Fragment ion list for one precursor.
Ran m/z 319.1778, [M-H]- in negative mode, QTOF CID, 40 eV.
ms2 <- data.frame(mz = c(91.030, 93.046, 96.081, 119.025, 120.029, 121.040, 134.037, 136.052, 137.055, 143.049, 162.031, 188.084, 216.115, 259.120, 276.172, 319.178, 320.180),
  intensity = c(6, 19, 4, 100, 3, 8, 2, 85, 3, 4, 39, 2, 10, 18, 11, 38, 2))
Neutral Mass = 320.1848
Precursor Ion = C16H23N4O3-
Fragments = 259.120 C13H15N4O2-, 162.031 C7H4N3O2-, 136.052 C6H6N3O-, 119.025 C6H3N2O-, 93.046 C5H5N2-
Formula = C16H24N4O3
Rdbe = 7
Groups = amide; urea; pyridine
Name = N-(6-carbamoylpyridin-3-yl)-4-propoxyazepane-1-carboxamide
Smiles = CCCOC1CCCN(C(=O)Nc2ccc(C(N)=O)nc2)CC1
